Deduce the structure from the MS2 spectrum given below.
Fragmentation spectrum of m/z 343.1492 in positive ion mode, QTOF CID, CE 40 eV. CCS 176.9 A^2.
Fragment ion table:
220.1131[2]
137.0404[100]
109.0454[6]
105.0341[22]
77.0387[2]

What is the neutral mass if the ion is [M+H]+? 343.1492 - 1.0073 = 342.1419 Da.
Tolerance 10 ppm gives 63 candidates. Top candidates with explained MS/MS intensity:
C14H17F3N6O +1.0 ppm, 100%
C16H23FN2O3S +1.7 ppm, 100%
C17H16F2N6 +4.3 ppm, 100%
Although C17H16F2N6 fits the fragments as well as C16H23FN2O3S does, the formula is C16H23FN2O3S (+1.7 ppm, RDBE 6).
Subformula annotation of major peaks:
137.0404 C8H6FO+, loss of C8H18N2O2S
109.0454 C7H6F+, loss of C9H18N2O3S; fluorobenzyl
Structural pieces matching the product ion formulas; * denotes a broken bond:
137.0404 *C(=O)c1cc(C)ccc1F
109.0454 *c1cc(C)ccc1F
Compound: CCN(C1CCN(C(=O)c2cc(C)ccc2F)CC1)S(C)(=O)=O; Formula: C16H23FN2O3S
